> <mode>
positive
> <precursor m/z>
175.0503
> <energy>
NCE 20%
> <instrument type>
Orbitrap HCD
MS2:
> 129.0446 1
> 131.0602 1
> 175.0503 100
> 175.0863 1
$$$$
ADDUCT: [M+H]+
FORMULA: C9H6N2O2
SMILES: O=C(O)c1cnc2cccnc2c1
NAME: 1,5-Naphthyridine-3-carboxylic acid
